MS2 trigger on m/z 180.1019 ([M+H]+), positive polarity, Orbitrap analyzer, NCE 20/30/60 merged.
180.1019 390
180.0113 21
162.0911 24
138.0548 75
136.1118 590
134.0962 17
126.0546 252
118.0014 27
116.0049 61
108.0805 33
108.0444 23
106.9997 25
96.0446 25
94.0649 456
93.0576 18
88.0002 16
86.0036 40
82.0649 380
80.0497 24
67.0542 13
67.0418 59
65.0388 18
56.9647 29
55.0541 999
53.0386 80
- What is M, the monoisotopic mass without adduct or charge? 179.0946
- Formulas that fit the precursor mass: C10H13NO2 (0.0 ppm), C5H14ClN5 (+4.7 ppm)
- Which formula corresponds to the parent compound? C10H13NO2
- Interpreted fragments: 138.0548 C7H8NO2+; 136.1118 C9H14N+; 126.0546 C6H8NO2+; 94.0649 C6H8N+; 82.0649 C5H8N+; 67.0418 C4H5N+; 55.0541 C4H7+; 53.0386 C4H5+
- Propose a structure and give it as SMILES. Cc1c(C(=O)O)ccn1CC1CC1
